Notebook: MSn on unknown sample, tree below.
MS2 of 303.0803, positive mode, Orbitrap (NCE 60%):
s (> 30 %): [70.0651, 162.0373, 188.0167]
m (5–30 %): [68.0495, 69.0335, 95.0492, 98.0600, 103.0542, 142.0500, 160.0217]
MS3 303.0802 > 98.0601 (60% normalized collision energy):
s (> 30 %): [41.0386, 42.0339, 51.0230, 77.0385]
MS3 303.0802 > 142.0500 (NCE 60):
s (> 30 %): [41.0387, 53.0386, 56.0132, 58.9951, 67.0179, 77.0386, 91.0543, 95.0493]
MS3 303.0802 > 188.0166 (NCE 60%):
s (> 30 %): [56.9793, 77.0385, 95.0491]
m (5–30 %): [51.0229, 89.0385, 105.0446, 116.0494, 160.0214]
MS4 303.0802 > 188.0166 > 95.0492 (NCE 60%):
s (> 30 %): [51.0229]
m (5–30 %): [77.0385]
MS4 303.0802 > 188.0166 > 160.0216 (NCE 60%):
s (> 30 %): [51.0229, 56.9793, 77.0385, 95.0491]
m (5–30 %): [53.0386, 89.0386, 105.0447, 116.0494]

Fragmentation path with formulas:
C15H15N2O3S+ -(C10H7NO2S)-> C5H8NO+
C15H15N2O3S+ -(C9H7NS)-> C6H8NO3+
C15H15N2O3S+ -(C5H9NO2)-> C10H6NOS+ -(CO)-> C9H6NS+
Adduct: [M+H]+
Formula: C15H14N2O3S
Smiles: O=C(O)C1CCN(C(=O)c2cc(-c3ccccc3)ns2)C1
